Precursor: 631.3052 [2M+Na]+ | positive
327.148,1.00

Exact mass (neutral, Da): 304.1576. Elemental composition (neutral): C20H20N2O. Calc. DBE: 12. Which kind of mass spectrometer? Bruker timsTOF Pro 2. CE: 40 eV. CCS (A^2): 244.6.
